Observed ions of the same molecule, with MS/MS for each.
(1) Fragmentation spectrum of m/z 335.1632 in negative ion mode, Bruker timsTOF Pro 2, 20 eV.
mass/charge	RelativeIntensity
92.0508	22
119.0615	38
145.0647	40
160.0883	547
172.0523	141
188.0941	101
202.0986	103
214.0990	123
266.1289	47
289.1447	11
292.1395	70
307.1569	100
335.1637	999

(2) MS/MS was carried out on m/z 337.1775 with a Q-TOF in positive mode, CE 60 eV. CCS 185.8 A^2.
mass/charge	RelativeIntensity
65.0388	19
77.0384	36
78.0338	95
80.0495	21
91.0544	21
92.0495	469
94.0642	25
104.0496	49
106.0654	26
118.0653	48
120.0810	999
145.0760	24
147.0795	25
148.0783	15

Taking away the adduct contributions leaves 336.1705 from 335.1632 as [M-H]-; 336.1702 from 337.1775 as [M+H]+.
Formula: C18H20N6O
Fragments: from the [M-H]- precursor, 188.0941 C9H10N5-; 145.0647 C10H9O-
Smiles: Cc1ccc(NC(=O)CCCc2ccccn2)cc1-n1nnnc1C
